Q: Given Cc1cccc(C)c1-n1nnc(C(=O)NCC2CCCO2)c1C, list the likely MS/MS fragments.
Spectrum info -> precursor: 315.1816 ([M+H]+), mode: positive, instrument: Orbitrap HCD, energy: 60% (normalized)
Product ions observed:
67.0540 179 C5H7+
105.0697 197 C8H9+
143.0728 320
145.0884 192
146.0962 503
158.0962 999
173.1073 154
186.0913 281
